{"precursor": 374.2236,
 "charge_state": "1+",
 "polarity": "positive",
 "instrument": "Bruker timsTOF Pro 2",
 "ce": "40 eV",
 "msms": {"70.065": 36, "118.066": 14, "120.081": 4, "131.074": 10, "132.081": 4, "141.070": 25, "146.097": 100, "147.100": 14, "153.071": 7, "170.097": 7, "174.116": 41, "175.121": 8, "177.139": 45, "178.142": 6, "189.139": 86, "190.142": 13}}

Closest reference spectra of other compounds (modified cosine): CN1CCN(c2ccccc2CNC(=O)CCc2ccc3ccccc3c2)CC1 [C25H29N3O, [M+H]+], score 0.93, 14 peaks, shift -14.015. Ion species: [M+H]+. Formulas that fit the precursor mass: C12H30F2N7O2P (-0.9 ppm), C24H27N3O (+2.4 ppm), C15H30F3N3O4 (-6.7 ppm), C13H33ClFN7S (-7.4 ppm); 40 CHNOPSFCl formulas within 10 ppm. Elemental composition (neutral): C24H27N3O. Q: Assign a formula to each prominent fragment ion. 189.139 C12H17N2+, 177.139 C11H17N2+, 174.116 C11H14N2+, 146.097 C10H12N+, 70.065 C4H8N+. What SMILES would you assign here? CN1CCN(c2ccccc2CNC(=O)Cc2cccc3ccccc23)CC1.
